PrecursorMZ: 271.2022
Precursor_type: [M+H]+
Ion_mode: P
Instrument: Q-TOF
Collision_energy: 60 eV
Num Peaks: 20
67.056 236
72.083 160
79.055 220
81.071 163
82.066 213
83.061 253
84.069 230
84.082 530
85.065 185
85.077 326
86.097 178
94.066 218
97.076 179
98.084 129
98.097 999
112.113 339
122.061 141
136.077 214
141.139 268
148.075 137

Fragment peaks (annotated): 141.139 C8H17N2+, 112.113 C7H14N+, 98.097 C6H12N+, 85.077 C4H9N2+, 84.082 C5H10N+, 84.069 C4H8N2+, 83.061 C4H7N2+, 67.056 C5H7+
m/z 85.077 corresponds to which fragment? C4H9N2+
Which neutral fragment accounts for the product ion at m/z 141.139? C6H10O3
Based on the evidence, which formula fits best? C14H26N2O3
Proposed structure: CC(C)(O)CN1CCN(C(=O)C2CCOCC2)CC1
